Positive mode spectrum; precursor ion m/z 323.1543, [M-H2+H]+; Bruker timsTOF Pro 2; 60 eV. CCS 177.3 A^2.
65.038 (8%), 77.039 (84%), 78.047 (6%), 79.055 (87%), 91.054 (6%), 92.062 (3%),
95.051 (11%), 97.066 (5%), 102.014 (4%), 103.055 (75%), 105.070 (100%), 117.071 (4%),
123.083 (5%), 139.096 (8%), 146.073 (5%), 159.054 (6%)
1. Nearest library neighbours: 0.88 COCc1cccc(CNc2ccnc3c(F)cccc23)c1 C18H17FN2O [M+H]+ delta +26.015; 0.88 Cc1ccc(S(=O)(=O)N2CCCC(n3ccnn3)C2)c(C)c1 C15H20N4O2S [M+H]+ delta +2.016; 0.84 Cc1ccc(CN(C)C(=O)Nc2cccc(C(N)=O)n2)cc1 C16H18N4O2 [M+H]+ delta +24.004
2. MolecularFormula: C15H24N4O2S
3. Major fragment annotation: 105.070 C8H9+, 79.055 C6H7+, 77.039 C6H5+
4. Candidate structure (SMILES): CCOC1CC(N(C)CC(=O)Nc2nncs2)C12CCCC2
